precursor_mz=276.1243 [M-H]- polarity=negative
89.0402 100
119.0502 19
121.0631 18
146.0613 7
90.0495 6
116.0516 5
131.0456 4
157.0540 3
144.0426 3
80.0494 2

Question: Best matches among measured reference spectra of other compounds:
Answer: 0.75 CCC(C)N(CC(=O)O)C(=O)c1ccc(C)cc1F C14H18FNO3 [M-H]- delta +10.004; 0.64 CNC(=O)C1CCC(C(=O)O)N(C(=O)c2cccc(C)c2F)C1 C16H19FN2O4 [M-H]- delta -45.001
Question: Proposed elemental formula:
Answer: C15H19NO4
Question: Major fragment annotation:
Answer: 157.0540 C10H7NO-; 146.0613 C9H8NO-; 119.0502 C8H7O-; 116.0516 C8H6N-; 90.0495 C7H6-; 89.0402 C7H5-
Question: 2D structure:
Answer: COCc1ccc(C(=O)N2CCCC(C(=O)O)C2)cc1
Question: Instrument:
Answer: Bruker timsTOF Pro 2
Question: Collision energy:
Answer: 60 eV
Question: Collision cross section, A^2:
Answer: 172.2
